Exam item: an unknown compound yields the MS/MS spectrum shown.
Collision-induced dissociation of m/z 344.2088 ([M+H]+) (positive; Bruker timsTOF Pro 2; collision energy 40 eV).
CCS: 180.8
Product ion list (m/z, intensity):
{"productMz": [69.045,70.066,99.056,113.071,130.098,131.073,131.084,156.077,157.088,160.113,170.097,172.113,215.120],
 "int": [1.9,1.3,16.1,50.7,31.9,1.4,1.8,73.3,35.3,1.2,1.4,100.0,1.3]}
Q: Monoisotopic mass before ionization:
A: 343.2008
Q: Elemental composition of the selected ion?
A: C18H26N5O2+
Q: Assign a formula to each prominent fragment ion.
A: 172.113 C12H14N+, 157.088 C11H11N+, 156.077 C6H10N3O2+, 130.098 C5H12N3O+, 113.071 C5H9N2O+, 99.056 C4H7N2O+
Q: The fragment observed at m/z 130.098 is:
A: C5H12N3O+
Q: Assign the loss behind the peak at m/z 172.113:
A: C6H12N4O2
Q: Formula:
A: C18H25N5O2
Q: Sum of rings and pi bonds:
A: 9
Q: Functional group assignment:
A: urea; benzene ring; indole
Q: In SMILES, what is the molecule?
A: CNC(=O)NC1CN(C(=O)NCCc2cn(C)c3cc(C)ccc23)C1
